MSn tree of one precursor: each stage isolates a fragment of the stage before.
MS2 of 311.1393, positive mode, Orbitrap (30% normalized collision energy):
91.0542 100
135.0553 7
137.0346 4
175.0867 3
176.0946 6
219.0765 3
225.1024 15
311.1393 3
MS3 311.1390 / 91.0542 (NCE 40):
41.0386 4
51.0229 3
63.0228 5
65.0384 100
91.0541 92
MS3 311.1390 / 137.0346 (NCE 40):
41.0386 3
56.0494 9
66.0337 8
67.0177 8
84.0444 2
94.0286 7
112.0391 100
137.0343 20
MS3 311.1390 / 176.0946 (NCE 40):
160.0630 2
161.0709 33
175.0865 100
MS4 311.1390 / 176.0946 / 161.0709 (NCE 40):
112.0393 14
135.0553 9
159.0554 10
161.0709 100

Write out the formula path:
C18H19N2O3+, minus C11H12N2O3 gives C7H7+
C18H19N2O3+, minus C8H7O2 gives C10H12N2O+, minus CH3 gives C9H9N2O+
Adduct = [M+H]+
Formula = C18H18N2O3
Smiles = Cc1nc2c(OCc3ccccc3)cccn2c(=O)c1CCO
